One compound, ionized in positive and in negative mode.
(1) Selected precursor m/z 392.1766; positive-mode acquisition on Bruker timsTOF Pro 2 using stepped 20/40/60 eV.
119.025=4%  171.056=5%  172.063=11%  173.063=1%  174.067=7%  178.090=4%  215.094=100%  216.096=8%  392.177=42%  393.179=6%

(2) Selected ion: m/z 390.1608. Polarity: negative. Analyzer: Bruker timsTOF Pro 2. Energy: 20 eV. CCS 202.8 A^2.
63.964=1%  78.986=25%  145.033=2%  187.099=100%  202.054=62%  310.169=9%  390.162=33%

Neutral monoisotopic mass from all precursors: 391.1693 from 392.1766 as [M+H]+; 391.1681 from 390.1608 as [M-H]-.
{"formula": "C18H25N5O3S", "fragments": "from the [M+H]+ precursor, 215.094 C11H11N4O+, 178.090 C7H16NO2S+, 174.067 C9H8N3O+, 171.056 C10H7N2O+, 119.025 C6H3N2O+", "smiles": "Cc1cc(C)n(-c2ccc(NC(=O)N3CCCCC3CS(C)(=O)=O)cn2)n1"}
